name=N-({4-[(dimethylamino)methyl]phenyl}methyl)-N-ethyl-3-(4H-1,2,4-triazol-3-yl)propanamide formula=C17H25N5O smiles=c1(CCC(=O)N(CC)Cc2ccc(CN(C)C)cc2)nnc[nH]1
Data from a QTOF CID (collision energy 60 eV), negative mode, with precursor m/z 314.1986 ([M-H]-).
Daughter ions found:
67.0196 0.03 (C4H3O-)
81.0334 0.08 (C5H5O-)
94.0408 1.00 (C4H4N3-)
95.0243 0.08
96.0576 0.06 (C4H6N3-)
118.0654 0.18 (C8H8N-)
122.0365 0.17 (C5H4N3O-)
CCS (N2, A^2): 184.9
